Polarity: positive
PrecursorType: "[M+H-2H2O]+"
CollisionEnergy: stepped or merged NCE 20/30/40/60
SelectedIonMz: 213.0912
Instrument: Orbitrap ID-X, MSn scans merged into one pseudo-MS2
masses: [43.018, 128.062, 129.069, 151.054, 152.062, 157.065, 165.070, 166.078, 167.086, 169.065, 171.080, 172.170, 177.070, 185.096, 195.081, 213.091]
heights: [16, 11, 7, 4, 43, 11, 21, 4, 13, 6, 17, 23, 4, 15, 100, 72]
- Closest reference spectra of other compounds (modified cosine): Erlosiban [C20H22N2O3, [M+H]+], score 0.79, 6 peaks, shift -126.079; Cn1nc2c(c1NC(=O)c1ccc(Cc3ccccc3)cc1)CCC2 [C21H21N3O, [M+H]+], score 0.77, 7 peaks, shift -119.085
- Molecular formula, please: C14H16O4
- Looking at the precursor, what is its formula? C14H13O2+
- Write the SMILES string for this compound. CC(=O)CCCC1Cc2cccc(O)c2C(=O)O1
- Library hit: 3-(4-Oxopentyl)-8-hydroxy-3,4-dihydro-1H-2-benzopyran-1-one
- Main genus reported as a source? Penicillium
